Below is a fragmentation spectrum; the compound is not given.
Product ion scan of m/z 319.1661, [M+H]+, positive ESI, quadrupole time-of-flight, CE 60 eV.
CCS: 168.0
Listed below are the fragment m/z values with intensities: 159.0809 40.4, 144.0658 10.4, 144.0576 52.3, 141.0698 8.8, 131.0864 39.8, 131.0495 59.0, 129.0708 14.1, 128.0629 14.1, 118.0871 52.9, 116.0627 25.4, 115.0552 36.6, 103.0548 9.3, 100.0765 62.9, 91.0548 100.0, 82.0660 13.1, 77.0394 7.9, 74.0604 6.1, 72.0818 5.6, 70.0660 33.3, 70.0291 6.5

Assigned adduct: [M+H]+. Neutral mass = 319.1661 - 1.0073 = 318.1588 Da.
10 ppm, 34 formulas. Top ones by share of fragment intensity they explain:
C18H18N6 -1.5 ppm, 77%
C17H22N2O4 +2.7 ppm, 100%
C15H19FN6O -5.1 ppm, 89%
C10H19FN8O3 +7.6 ppm, 82%
C12H20F2N6O2 -8.7 ppm, 82%
Fragment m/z 118.0871 (C5H12NO2+) is derivable from C17H22N2O4 only; C15H19FN6O lacks the atoms for it.
Given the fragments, C17H22N2O4 is the most plausible formula (+2.7 ppm; RDBE 8).
Assigned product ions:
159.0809 C11H11O+, loss of C6H12N2O3
144.0576 C10H8O+, loss of C7H15N2O3
131.0864 C10H11+, loss of C7H12N2O4
131.0495 C9H7O+, loss of C8H16N2O3
118.0871 C5H12NO2+, loss of C12H11NO2
100.0765 C5H10NO+, loss of C12H13NO3; methylene-morpholinium
91.0548 C7H7+, loss of C10H16N2O4
With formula C17H22N2O4, the structure that explains the spectrum is Cc1oc2ccccc2c1CCNC(=O)N1CCOCC1CO.
